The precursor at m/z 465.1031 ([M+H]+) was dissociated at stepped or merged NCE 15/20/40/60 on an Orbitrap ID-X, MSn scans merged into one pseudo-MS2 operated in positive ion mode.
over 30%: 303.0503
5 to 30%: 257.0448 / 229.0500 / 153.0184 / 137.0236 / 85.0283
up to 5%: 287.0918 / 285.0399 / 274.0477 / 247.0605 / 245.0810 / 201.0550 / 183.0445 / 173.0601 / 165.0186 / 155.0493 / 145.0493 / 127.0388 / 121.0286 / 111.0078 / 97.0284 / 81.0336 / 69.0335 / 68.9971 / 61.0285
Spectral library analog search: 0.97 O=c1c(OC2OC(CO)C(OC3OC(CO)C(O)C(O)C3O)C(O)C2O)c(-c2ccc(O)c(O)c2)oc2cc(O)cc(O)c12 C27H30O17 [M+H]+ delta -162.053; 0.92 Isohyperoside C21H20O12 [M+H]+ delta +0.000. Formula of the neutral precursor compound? C21H20O12. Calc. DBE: 12. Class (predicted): Phenylpropanoids and polyketides > Flavonoids > Flavonoid glycosides. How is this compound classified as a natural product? Shikimates and Phenylpropanoids > Flavonoids. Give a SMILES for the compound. O(c1c(-c2ccc(O)c(O)c2)oc2cc(O)cc(O)c2c1=O)C1OC(CO)C(O)C(O)C1O. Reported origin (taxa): Hypericum perforatum, Malus pumila, Malus domestica, Crataegus monogyna and 1006 more.
